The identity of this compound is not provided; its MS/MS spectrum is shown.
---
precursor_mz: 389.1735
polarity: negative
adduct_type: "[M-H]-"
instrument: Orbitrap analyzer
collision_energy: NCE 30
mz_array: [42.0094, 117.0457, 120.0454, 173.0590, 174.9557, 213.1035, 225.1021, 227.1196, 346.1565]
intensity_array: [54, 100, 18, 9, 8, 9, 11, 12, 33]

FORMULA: C21H22N6O2
SMILES: O=C(NCc1nnnn1-c1ccccc1)C1CCCCN1C(=O)c1ccccc1
